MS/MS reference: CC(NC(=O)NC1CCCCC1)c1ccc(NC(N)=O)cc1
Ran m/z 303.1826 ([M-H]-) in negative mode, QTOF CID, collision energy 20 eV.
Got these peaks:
* 118.066 -> 29
* 141.103 -> 77
* 161.072 -> 100
* 303.184 -> 43
